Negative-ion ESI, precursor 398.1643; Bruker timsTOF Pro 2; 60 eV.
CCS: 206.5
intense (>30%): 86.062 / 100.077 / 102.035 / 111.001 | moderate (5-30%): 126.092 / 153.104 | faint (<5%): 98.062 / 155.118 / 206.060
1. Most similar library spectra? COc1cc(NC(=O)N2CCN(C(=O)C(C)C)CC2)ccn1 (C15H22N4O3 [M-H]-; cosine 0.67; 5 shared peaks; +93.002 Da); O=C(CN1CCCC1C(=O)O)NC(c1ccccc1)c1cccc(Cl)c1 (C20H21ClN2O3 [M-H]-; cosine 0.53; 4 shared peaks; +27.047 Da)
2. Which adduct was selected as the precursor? [M-H]-
3. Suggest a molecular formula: C22H26ClN3O2
4. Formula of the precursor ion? C22H25ClN3O2-
5. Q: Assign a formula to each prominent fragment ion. 153.104 C8H13N2O-, 111.001 C6H4Cl-, 102.035 C7H4N-, 100.077 C5H10NO-, 86.062 C4H8NO-
6. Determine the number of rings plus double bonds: 11
7. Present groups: amide, urea, benzene ring, piperazine, aryl chloride
8. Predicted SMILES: CC(C)C(=O)N1CCN(C(=O)NC(c2ccccc2)c2ccc(Cl)cc2)CC1
